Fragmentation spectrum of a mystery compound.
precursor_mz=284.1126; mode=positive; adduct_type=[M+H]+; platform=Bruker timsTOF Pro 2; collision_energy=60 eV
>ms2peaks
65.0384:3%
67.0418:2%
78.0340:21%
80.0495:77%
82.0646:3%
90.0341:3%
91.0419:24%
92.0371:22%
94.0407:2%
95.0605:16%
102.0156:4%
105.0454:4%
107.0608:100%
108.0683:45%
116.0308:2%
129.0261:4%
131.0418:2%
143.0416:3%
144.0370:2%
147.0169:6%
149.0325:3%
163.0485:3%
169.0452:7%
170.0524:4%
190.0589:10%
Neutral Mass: 283.1045
Precursor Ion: C12H13F3N5+
Fragments: 190.0589 C7H7F3N3+, 107.0608 C6H7N2+, 95.0605 C5H7N2+, 80.0495 C5H6N+, 78.0340 C5H4N+
Formula: C12H12F3N5
Rdbe: 8
Groups: pyridine, pyrimidine, trifluoromethyl
Smiles: CN(Cc1ccc(N)nc1)c1nccc(C(F)(F)F)n1
Name: N-[(6-aminopyridin-3-yl)methyl]-N-methyl-4-(trifluoromethyl)pyrimidin-2-amine
